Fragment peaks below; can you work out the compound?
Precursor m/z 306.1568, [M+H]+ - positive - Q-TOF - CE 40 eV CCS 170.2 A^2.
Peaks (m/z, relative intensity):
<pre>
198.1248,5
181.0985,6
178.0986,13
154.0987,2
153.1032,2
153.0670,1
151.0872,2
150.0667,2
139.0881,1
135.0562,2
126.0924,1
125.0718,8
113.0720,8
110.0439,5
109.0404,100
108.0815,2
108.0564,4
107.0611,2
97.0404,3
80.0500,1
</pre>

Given [M+H]+, one obtains M = 306.1568 - 1.0073 = 305.1495 Da.
Exam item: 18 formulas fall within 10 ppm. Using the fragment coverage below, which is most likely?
C11H20FN5O4 -1.3 ppm, 99%
C14H19N5O3 +2.4 ppm, 100%
C12H24N3O4P -3.0 ppm, 99%
C9H20ClN9O +5.2 ppm, 96%
Tied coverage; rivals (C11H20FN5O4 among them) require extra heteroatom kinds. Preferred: C14H19N5O3, +2.4 ppm, RDBE 8.
The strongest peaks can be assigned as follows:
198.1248 C9H16N3O2+, loss of C5H4N2O
181.0985 C9H13N2O2+, loss of C5H7N3O
178.0986 C9H12N3O+, loss of C5H8N2O2
125.0718 C6H9N2O+, loss of C8H11N3O2
113.0720 C5H9N2O+, loss of C9H11N3O2
109.0404 C5H5N2O+, loss of C9H15N3O2
108.0564 C5H6N3+, loss of C9H14N2O3
Possible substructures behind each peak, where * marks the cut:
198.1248 *NC1COCC1Oc1cnn(CC)c1
181.0985 *C1COCC1Oc1cnn(CC)c1
125.0718 *C(*)Oc1cnn(CC)c1
113.0720 *Oc1cnn(CC)c1
Spectrum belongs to N-[(3S,4S)-4-[(1-ethyl-1H-pyrazol-4-yl)oxy]oxolan-3-yl]-4-methyl-1H-pyrazole-3-carboxamide (C14H19N5O3); structure given as CCn1cc(OC2COCC2NC(=O)c2n[nH]cc2C)cn1.
